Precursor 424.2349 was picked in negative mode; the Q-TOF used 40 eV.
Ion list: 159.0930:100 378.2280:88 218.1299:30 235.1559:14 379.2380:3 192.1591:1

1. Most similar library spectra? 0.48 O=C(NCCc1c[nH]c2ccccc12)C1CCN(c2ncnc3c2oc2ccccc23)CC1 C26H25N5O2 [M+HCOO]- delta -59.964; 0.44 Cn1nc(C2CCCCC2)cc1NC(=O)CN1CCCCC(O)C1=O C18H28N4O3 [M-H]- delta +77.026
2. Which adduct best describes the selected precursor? [M+HCOO]-
3. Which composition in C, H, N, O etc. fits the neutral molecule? C22H29N5O
4. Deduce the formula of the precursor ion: C23H30N5O3-
5. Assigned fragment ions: 378.2280 C22H28N5O-; 235.1559 C12H19N4O-; 218.1299 C12H16N3O-; 159.0930 C10H11N2-
6. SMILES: Cc1n[nH]c(C)c1C1CCCCCN1C(=O)NCCc1c[nH]c2ccccc12
